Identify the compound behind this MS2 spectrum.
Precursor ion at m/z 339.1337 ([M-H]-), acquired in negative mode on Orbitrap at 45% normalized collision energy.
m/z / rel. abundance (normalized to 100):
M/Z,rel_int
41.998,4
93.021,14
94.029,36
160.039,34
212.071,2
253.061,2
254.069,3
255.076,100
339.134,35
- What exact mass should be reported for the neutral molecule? 340.1423
- Precursor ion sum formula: C19H19N2O4-
- Major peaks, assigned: 255.076 C14H11N2O3-, 160.039 C9H6NO2-, 94.029 C5H4NO-
- State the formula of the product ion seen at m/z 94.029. C5H4NO-
- Going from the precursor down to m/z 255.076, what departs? C5H8O
- What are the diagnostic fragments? 41.998 = cyanate
- Which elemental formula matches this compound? C19H20N2O4
- How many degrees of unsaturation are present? 11
- Structural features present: amide, ketone, benzene ring, pyridine
- What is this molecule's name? N-(4-acetylphenyl)-2-(oxan-4-yloxy)pyridine-4-carboxamide
- Give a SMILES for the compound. CC(=O)c1ccc(NC(=O)c2ccnc(OC3CCOCC3)c2)cc1
